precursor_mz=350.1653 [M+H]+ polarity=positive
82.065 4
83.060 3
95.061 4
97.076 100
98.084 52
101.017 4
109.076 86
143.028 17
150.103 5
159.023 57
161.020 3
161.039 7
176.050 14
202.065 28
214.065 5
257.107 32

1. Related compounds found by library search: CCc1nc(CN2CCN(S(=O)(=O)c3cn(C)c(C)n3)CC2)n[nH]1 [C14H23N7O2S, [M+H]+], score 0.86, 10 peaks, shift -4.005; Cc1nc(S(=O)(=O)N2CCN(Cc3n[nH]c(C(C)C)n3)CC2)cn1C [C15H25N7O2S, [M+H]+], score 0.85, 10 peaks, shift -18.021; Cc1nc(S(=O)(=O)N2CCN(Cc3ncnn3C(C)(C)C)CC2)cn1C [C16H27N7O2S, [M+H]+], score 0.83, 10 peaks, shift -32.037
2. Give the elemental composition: C16H23N5O2S
3. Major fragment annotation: 109.076 C6H9N2+; 98.084 C5H10N2+; 97.076 C5H9N2+
4. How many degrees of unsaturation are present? 8
5. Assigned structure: Cc1nc(S(=O)(=O)N2CCN(CCc3ccncc3)CC2)cn1C
6. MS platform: Bruker timsTOF Pro 2
7. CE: 40 eV
8. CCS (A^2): 180.5
